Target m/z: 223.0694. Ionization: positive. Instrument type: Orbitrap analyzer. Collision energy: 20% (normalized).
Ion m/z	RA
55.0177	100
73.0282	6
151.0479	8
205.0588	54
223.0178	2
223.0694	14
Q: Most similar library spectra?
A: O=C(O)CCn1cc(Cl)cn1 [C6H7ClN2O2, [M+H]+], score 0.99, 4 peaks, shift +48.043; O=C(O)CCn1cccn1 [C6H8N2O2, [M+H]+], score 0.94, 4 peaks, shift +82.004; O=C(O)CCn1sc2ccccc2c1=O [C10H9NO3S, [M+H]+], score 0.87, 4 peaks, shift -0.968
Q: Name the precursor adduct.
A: [M+H]+
Q: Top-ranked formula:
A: C8H9F3N2O2
Q: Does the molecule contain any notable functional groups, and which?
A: carboxylic acid; pyrazole; trifluoromethyl
Q: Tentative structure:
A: Cc1cc(C(F)(F)F)nn1CCC(=O)O
Q: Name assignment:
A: 3-[5-methyl-3-(trifluoromethyl)-1H-pyrazol-1-yl]propanoic acid
